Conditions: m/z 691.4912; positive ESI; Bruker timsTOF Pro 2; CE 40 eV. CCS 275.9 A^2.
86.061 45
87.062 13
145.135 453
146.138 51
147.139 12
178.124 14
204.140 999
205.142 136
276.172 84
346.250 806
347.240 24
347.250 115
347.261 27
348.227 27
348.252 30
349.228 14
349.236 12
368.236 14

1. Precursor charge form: [2M+H]+
2. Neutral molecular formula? C20H31N3O2
3. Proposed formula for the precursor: C40H63N6O4+
4. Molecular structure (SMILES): C(=O)(c1cccc(NC(C)C(C)C)c1C)N1CCCC(NC(C)=O)C1
